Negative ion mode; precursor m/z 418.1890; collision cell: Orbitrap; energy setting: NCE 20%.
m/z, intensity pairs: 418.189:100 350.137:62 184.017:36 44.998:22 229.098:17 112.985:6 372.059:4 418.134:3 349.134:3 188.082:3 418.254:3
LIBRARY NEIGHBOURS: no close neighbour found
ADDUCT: [M-H]-
FORMULA: C23H25N5O3
SMILES: COc1cc(OC)cc(-c2cccc(NC(=O)C3CCN(c4cnccn4)CC3)n2)c1
